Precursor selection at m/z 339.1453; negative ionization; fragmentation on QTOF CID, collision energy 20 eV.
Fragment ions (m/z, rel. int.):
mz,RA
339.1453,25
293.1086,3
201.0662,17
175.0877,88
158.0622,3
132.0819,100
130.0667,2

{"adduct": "[M-H]-", "neutral_mass": "340.1535", "precursor_ion": "C18H19N4O3-", "fragments": "201.0662 C11H9N2O2-, 175.0877 C10H11N2O-, 132.0819 C9H10N-", "formula": "C18H20N4O3", "groups": "lactam, urea, benzene ring, pyridine, piperazine", "smiles": "CCOc1ncccc1NC(=O)N1CC(=O)NCC1c1ccccc1", "name": "N-(2-ethoxypyridin-3-yl)-5-oxo-2-phenylpiperazine-1-carboxamide"}
